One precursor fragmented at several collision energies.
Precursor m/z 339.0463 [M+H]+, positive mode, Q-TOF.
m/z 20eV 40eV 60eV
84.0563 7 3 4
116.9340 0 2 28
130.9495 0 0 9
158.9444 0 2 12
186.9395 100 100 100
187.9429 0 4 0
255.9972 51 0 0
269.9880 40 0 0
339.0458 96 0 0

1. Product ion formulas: 255.9972 C10H11BrNO2+; 186.9395 C6H4BrO2+; 158.9444 C5H4BrO+; 116.9340 C3H2Br+
2. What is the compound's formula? C13H15BrN4O2
3. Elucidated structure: Cc1oc(Br)cc1C(=O)N1CCCC1c1nncn1C
4. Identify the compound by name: 3-[1-(5-bromo-2-methylfuran-3-carbonyl)pyrrolidin-2-yl]-4-methyl-4H-1,2,4-triazole
